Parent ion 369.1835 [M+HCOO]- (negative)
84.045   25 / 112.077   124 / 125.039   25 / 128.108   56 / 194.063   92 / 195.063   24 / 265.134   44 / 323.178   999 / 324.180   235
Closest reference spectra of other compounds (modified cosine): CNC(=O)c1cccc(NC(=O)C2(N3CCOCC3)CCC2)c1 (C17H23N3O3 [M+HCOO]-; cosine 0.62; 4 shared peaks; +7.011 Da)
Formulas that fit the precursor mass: C10H25FN8OS (-1.0 ppm), C17H25FN2O3 (+1.2 ppm), C17H25F5 (-7.2 ppm), C15H24F4N2O (+8.7 ppm), C13H21FN8O (+9.4 ppm); 26 CHNOPSFCl formulas within 10 ppm
Deduce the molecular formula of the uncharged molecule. C17H25FN2O3
What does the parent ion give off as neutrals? CH2O2 (formic acid from the adduct) to 323.178
Structure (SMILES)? COc1cc(C(C)NC(=O)N2CCCC2C(C)(C)O)ccc1F
Instrument: Bruker timsTOF Pro 2
Which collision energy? 20/40/60 eV combined
Collision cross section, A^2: 186.3
